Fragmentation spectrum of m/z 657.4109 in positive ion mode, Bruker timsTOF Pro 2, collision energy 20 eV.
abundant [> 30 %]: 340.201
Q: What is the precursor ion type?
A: [2M+Na]+
Q: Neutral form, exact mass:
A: 317.2103
Q: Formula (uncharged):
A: C18H27N3O2
Q: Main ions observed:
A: 340.201 C18H27N3NaO2+
